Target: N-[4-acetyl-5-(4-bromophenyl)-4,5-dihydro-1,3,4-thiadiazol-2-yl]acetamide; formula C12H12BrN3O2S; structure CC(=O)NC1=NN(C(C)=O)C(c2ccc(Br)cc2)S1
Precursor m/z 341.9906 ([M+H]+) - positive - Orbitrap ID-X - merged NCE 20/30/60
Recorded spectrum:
- MAJOR (over 30%): 83.024 [C3H3N2O+] 100.050 [C3H6N3O+] 144.022 [C4H6N3OS+] 181.960 [C7H5BrN+] 182.968 [C7H6BrN+] 240.943 [C8H6BrN2S+] 257.969 [C8H9BrN3S+] 299.980 [C10H11BrN3OS+]
- MODERATE (5 to 30%): 57.045 [C2H5N2+] 142.061 [C5H8N3O2+] 183.975 [C7H7BrN+] 225.932 [C8H5BrNS+]
